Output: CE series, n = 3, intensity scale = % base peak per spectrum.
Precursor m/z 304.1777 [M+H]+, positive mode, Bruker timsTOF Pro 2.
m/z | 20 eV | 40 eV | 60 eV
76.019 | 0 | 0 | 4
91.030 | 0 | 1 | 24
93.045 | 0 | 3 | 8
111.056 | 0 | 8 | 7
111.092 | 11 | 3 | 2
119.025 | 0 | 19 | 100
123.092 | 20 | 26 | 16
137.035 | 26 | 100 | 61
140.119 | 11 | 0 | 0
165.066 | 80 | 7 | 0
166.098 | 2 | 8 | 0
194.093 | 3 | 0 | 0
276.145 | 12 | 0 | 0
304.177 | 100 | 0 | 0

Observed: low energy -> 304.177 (C15H22N5O2+) base peak; high energy -> 119.025 (C6H3N2O+) base peak.
Which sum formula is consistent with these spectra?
C15H21N5O2
Structural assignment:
Cn1cc(CNC(=O)Nc2ccc(OCC)nc2)c(CC)n1
